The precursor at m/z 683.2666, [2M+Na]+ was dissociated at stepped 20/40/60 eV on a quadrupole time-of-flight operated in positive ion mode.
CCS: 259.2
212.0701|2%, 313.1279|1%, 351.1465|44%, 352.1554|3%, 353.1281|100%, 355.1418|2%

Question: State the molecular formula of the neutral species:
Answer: C18H19FN2O3
Question: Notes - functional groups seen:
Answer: amide, alcohol, methoxy, benzene ring, pyridine, pyrrolidine
Question: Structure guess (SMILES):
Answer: COc1ccc(-c2cncc(C(=O)N3CC(F)CC3CO)c2)cc1
Question: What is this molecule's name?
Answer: [(2S,4S)-4-fluoro-1-[5-(4-methoxyphenyl)pyridine-3-carbonyl]pyrrolidin-2-yl]methanol
